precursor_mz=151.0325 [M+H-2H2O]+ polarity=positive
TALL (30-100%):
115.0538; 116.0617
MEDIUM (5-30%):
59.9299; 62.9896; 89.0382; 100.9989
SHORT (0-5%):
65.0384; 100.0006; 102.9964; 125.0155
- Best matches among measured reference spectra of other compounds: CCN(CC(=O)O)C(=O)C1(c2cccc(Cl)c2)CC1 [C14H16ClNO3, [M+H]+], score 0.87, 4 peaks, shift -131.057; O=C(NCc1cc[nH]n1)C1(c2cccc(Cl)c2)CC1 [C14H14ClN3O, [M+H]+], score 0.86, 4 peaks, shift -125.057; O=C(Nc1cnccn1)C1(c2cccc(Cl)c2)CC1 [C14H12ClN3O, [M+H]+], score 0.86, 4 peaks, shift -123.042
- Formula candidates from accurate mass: C7H10N2O2S (+0.3 ppm), C5H4F2N6 (-1.1 ppm), C7H7F5 (-2.4 ppm), C15H6 (-3.2 ppm), C5H12FO4P (+3.4 ppm); 6 CHNOPSFCl formulas within 5 ppm
- What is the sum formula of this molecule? C7H10N2O2S
- Substructure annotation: carboxylic acid; tertiary amine; thiazole
- Structural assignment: C(C(=O)O)(c1cscn1)N(C)C
- Molecule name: 2-(dimethylamino)-2-(1,3-thiazol-4-yl)acetic acid
- Which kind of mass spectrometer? Orbitrap ID-X
- CE: NCE 60%
